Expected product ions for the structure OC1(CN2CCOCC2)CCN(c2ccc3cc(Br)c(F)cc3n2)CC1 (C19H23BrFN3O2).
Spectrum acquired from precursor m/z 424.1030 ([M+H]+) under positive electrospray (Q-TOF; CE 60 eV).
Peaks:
data = [(77.0394,0.10),(152.1075,0.19,"C9H14NO+"),(154.1232,0.15,"C9H16NO+"),(212.0751,0.13,"C13H9FN2+"),(223.9512,1.00,"C9H4BrFN+"),(225.9665,0.37,"C9H6BrFN+"),(239.9722,0.29),(240.9773,0.40,"C9H7BrFN2+"),(252.9774,0.80,"C10H7BrFN2+"),(266.9936,0.43,"C11H9BrFN2+"),(276.9776,0.29,"C12H7BrFN2+"),(277.9908,0.23),(290.9929,0.25,"C13H9BrFN2+"),(302.9928,0.28,"C14H9BrFN2+"),(303.9994,0.17),(319.0241,0.47,"C15H13BrFN2+")]
